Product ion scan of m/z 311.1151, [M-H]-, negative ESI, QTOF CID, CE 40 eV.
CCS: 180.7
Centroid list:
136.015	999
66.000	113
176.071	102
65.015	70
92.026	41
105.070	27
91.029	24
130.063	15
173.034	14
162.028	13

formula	C16H16N4O3
smiles	Cc1ccc(C(=O)NCCn2cc(C#N)c(=O)[nH]c2=O)cc1C
